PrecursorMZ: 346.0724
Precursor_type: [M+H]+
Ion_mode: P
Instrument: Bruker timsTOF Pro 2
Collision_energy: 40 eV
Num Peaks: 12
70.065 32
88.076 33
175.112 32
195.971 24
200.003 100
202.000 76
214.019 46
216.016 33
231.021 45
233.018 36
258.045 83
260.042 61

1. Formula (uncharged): C14H17Cl2N3O3
2. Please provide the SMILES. CC(C(=O)NC(N)=O)N1CCOC(c2ccc(Cl)c(Cl)c2)C1
